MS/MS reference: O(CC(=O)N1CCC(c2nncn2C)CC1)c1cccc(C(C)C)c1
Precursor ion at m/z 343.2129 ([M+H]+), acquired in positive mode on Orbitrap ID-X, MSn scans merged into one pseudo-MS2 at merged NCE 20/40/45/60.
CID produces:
Product m/z	abundance	assignment
42.0338	6	C2H4N+
43.0291	19
69.0446	19
82.0650	23	C5H8N+
84.0555	6	C3H6N3+
91.0540	10	C7H7+
95.0492	6	C6H7O+
96.0806	37	C6H10N+
107.0490	9	C7H7O+
110.0711	85	C5H8N3+
126.0660	5
137.0959	6	C9H13O+
150.1025	5	C8H12N3+
167.1291	23	C8H15N4+
207.1241	100	C10H15N4O+
343.2120	91	C19H27N4O2+
